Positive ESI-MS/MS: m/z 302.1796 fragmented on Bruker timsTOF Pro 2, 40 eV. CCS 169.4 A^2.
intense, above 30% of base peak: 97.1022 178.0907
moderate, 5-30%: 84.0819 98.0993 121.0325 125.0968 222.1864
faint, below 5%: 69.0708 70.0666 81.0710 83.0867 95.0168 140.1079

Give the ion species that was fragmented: [M+H]+. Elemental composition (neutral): C15H27NO3S. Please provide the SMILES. CC(CS(C)(=O)=O)N(C(=O)CC1CCCCC1)C1CC1. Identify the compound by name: 2-cyclohexyl-N-cyclopropyl-N-(1-methanesulfonylpropan-2-yl)acetamide.
